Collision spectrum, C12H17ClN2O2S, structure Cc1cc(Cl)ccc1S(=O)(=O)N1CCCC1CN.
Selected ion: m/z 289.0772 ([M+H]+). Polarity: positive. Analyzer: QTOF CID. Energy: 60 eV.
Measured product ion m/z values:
m/z 72.984 (2) m/z 82.065 (4) m/z 84.081 (5) m/z 89.039 (53) m/z 99.000 (36)
m/z 125.016 (100)
Collision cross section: 166.6
